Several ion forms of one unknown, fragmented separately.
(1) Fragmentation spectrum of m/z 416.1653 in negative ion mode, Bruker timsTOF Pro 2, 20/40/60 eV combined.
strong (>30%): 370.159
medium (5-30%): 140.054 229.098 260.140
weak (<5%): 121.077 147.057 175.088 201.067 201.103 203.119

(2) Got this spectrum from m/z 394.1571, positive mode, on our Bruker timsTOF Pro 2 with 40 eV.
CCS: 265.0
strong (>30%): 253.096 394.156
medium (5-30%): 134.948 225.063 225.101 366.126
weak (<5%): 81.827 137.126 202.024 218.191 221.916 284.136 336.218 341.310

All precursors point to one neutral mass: 371.1671 from 416.1653 as [M+HCOO]-; 371.1679 from 394.1571 as [M+Na]+.
Q: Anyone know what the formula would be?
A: C20H25N3O2S
Q: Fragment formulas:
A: from the [M+Na]+ precursor, 284.136 C14H19N3NaO2+, 253.096 C13H14N2NaO2+, 225.101 C12H14N2NaO+, 225.063 C11H10N2NaO2+
Q: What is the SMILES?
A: Cc1ccsc1CN(C)C(=O)NCc1cccc(NC(=O)C2CCC2)c1
